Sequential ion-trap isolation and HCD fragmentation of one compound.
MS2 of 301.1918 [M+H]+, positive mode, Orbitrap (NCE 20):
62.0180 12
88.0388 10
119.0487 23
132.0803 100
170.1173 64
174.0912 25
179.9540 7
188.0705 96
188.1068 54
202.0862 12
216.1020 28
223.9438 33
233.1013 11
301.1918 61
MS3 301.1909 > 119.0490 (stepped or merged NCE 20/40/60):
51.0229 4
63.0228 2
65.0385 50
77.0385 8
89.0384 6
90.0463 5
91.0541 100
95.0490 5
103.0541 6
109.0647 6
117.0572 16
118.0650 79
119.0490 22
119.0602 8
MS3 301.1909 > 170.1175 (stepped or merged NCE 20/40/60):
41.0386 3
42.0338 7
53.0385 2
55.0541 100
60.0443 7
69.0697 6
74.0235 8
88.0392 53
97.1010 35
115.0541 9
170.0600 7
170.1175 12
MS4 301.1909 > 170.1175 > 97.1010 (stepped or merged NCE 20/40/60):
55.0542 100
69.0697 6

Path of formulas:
C18H25N2O2+ -(C9H9N)-> C9H16NO2+ -(C2H3NO2)-> C7H13+
1. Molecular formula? C18H24N2O2
2. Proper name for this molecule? N-(cyclohexylmethyl)tryptophan
3. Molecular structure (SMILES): O=C(O)C(Cc1c[nH]c2ccccc12)NCC1CCCCC1
